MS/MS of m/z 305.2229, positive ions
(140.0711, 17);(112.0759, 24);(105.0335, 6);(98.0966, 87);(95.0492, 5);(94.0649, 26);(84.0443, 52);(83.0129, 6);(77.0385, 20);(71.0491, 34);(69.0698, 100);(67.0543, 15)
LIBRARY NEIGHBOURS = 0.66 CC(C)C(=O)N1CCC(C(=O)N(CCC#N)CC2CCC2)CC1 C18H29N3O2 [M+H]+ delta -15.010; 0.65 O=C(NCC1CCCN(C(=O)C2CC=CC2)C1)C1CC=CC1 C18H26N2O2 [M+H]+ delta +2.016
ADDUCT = [M+H]+
FORMULA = C18H28N2O2
FRAGMENTS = 98.0966 C6H12N+; 94.0649 C6H8N+; 84.0443 C4H6NO+; 71.0491 C4H7O+; 69.0698 C5H9+
RDBE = 6
GROUPS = amide, lactam
SMILES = C=CCN(C(=O)C1CC(=O)N(C2CCCC2)C1)C1CCCC1
NAME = N,1-dicyclopentyl-5-oxo-N-(prop-2-en-1-yl)pyrrolidine-3-carboxamide
INSTRUMENT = Bruker timsTOF Pro 2
COLLISION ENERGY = 60 eV
CCS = 178.8
